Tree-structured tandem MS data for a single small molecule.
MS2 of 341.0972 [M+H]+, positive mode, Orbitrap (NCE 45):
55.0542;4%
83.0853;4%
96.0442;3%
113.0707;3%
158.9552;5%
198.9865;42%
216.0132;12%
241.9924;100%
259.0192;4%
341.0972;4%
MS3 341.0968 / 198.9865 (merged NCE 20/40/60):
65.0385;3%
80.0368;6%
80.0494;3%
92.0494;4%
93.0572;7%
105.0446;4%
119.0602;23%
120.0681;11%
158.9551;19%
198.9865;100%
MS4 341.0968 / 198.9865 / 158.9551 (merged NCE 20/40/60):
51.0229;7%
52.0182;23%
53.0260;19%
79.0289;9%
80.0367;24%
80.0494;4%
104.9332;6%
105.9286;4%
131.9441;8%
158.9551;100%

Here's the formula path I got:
C14H22BrN4O+, minus C7H14N2O gives C7H8BrN2+, minus C3H4 gives C4H4BrN2+
1. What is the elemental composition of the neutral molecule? C14H21BrN4O
2. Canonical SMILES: c1nn(CC2CN(C(=O)NC3CCCCC3)C2)cc1Br
